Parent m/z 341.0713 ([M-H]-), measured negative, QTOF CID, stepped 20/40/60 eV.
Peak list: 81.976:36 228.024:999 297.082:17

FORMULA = C16H14N4O3S
SMILES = O=C(O)C1COCCN1c1ncnc2c(-c3ccccc3)nsc12
